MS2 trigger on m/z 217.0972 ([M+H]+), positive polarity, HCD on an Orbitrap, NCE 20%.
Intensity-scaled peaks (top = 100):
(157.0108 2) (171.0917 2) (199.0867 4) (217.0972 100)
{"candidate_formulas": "C12H12N2O2 (+0.2 ppm), C9H16ClF3 (+3.1 ppm), C7H15F3N2S (-4.1 ppm), C7H13ClN6 (+4.2 ppm)", "formula": "C12H12N2O2", "fragments": "199.0867 C12H11N2O+", "smiles": "c1(C(=O)O)nc(-c2ccccc2)[nH]c1CC"}
